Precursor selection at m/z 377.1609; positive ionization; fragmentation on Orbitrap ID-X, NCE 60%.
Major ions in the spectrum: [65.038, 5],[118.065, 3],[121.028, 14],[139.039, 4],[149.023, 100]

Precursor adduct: [M+H]+
Empirical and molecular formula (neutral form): C21H20N4O3
What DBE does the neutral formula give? 14
Top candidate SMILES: O=C(c1ccc2c(c1)OCO2)N1CCN(c2cc(-c3ccccc3)[nH]n2)CC1
